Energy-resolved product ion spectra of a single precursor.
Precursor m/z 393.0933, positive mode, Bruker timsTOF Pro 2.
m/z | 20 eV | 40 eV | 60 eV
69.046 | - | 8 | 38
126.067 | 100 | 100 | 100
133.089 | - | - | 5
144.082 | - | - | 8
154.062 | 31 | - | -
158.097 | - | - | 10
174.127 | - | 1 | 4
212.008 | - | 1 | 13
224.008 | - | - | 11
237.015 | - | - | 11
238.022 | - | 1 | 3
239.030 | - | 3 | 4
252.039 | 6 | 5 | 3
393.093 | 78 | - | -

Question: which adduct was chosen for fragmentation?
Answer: [M+H]+
Question: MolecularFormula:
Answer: C17H21BrN4O2
Question: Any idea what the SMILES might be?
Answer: CCc1cc(Br)cc2c1N(C(=O)Cn1nc(C)n(C)c1=O)CCC2
